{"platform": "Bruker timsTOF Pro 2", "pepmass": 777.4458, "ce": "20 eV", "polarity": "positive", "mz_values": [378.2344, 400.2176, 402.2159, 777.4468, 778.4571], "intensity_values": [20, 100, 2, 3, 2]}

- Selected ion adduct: [2M+Na]+
- What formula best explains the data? C21H29F2N3O
- Identify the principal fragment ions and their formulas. 400.2176 C21H29F2N3NaO+
